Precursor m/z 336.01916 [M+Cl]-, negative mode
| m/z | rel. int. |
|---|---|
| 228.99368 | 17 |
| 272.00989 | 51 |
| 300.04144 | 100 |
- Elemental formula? C11H13Cl2N5O
- 2D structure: c1(Cl)cc(Cl)c(OCC)c(CNc2nnnn2C)c1
- Instrument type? Orbitrap ID-X
- CE: 20% (normalized)
